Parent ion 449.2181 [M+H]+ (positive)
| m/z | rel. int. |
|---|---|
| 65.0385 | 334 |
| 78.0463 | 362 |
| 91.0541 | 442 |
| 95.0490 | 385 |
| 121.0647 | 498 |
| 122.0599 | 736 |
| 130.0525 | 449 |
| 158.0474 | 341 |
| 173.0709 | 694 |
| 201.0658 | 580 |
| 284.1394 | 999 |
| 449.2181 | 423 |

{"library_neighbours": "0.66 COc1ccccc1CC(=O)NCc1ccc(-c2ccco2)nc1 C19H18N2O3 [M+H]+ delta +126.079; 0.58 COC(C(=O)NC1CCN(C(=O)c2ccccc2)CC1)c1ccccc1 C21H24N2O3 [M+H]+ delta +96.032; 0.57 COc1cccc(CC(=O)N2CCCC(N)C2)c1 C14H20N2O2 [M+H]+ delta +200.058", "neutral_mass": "448.2111", "candidate_formulas": "C23H30F2N4OS (0.0 ppm), C25H28N4O4 (-0.5 ppm), C21H32F3N2O3P (+1.2 ppm), C22H35ClF2N2OS (-4.1 ppm); 82 CHNOPSFCl formulas within 5 ppm", "formula": "C25H28N4O4", "precursor_ion": "C25H29N4O4+", "fragments": "284.1394 C16H18N3O2+; 201.0658 C11H9N2O2+; 173.0709 C10H9N2O+; 122.0599 C7H8NO+; 121.0647 C8H9O+; 95.0490 C6H7O+; 91.0541 C7H7+; 78.0463 C6H6+", "diagnostic_ions": "91.0541 = benzyl/tropylium", "smiles": "COc1ccc(-n2nc(N3CCCC(C(=O)NCc4cccc(OC)c4)C3)ccc2=O)cc1", "name": "1-[1-(4-METHOXYPHENYL)-6-OXO-1,6-DIHYDROPYRIDAZIN-3-YL]-N-[(3-METHOXYPHENYL)METHYL]PIPERIDINE-3-CARBOXAMIDE", "instrument": "Orbitrap ID-X, MSn scans merged into one pseudo-MS2", "collision_energy": "merged NCE 20/40/45/60"}
